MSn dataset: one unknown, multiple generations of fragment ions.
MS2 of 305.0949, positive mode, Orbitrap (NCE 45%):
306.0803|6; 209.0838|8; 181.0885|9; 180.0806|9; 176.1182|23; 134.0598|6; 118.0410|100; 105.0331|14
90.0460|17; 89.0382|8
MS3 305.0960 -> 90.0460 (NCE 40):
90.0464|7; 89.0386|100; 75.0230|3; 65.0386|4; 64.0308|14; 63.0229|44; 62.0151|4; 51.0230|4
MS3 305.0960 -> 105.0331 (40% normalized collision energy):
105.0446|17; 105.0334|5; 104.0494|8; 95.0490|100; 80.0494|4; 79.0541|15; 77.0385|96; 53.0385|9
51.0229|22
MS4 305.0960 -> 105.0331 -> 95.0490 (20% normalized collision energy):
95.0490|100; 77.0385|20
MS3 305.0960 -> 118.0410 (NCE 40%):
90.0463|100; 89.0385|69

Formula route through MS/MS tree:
C15H17N2O3S+ -(C8H11N2O3S)-> C7H6+
C15H17N2O3S+ -(C8H12N2O2S)-> C7H5O+
C15H17N2O3S+ -(C7H11N2O2S)-> C8H6O+
1. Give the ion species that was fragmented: [M+H]+
2. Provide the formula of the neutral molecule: C15H16N2O3S
3. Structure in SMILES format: CS(=O)(=O)c1ccc(NCc2ccc(C(N)=O)cc2)cc1
